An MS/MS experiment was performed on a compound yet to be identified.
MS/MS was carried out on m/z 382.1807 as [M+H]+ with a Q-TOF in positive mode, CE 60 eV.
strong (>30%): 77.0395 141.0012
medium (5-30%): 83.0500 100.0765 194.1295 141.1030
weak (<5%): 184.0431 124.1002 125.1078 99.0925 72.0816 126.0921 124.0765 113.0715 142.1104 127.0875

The [M+H]+ assignment implies a neutral mass of 382.1807 - 1.0073 = 381.1734 Da.
Of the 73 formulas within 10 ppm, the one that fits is C18H27N3O4S (+3.1 ppm, RDBE 7).
Working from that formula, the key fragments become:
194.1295 C10H16N3O+, loss of C8H12O3S
184.0431 C8H10NO2S+, loss of C10H18N2O2
141.1030 C7H13N2O+, loss of C11H15NO3S
141.0012 C6H5O2S+, loss of C12H23N3O2
100.0765 C5H10NO+, loss of C13H18N2O3S
83.0500 C5H7O+, loss of C13H21N3O3S
77.0395 C6H5+, loss of C12H23N3O4S; phenyl
The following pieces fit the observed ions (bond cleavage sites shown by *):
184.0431 *CN(C)S(=O)(=O)c1ccccc1
141.1030 *N1CCN(*)C2(CCOC2)C1
141.0012 *S(=O)(=O)c1ccccc1
83.0500 *CC1(*)CCOC1
Identified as CCN1CCN(C(=O)CN(C)S(=O)(=O)c2ccccc2)CC12CCOC2 (molecular formula C18H27N3O4S).
